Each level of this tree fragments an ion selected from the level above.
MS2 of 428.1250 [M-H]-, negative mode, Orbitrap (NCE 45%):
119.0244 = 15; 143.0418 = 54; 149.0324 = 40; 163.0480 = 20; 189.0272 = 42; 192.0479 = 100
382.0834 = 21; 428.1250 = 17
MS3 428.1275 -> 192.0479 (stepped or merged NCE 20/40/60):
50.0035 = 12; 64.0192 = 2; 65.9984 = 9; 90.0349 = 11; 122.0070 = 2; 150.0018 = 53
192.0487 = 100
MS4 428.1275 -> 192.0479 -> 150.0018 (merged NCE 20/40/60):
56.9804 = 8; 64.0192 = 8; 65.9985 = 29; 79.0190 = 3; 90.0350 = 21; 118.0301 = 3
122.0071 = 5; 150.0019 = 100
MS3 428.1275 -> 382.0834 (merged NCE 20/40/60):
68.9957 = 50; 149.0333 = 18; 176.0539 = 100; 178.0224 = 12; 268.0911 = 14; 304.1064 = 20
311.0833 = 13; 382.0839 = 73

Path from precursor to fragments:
C19H21F3N3O3S- -(C2H6O)-> C17H15F3N3O2S-
formula: C19H22F3N3O3S
smiles: FC(F)(F)c1cc(C)n(CC(=O)Nc2sc3c(c2C(=O)OCC)CCC(C)C3)n1
